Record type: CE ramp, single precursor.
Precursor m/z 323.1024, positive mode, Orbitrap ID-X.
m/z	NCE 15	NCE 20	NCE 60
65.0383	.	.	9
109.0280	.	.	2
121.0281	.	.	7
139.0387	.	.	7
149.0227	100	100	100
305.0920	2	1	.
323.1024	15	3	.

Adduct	[M+H]+
Fragments	149.0227 C8H5O3+
Formula	C18H14N2O4
Smiles	O=C(NCc1cc(-c2ccccc2)on1)c1ccc2c(c1)OCO2
